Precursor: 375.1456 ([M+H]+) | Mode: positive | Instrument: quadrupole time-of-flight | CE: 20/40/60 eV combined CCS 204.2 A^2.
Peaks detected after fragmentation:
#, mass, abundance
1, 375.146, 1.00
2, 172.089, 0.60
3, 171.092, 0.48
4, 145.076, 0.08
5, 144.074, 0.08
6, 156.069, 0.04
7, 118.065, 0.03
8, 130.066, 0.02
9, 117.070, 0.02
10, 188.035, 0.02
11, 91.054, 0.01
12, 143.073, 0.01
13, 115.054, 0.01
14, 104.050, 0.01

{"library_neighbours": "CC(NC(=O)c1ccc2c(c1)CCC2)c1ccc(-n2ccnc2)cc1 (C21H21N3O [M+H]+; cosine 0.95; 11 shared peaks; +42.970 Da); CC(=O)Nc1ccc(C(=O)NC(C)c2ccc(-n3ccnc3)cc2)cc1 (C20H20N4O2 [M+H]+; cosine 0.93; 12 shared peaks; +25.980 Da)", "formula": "C21H18N4O3", "fragments": "172.089 C10H10N3+, 171.092 C11H11N2+, 156.069 C10H8N2+, 145.076 C9H9N2+, 118.065 C8H8N+", "smiles": "c1c(C(=O)NC(C)c2ccc(-n3ccnc3)cc2)ccc2c1C(=O)N(C)C2=O"}
